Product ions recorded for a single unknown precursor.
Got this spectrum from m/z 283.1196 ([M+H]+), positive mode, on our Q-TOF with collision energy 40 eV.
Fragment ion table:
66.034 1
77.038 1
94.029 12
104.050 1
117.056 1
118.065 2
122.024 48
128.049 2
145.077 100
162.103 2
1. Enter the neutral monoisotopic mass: 282.1117
2. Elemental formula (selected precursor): C15H15N4O2+
3. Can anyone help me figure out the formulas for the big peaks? 145.077 C9H9N2+; 122.024 C6H4NO2+; 94.029 C5H4NO+
4. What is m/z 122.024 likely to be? C6H4NO2+
5. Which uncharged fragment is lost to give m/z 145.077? C6H6N2O2
6. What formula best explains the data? C15H14N4O2
7. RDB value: 11
8. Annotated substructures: amide, phenol, benzene ring, pyridine, imidazole
9. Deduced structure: Cn1c(CNC(=O)c2ccc(O)nc2)nc2ccccc21
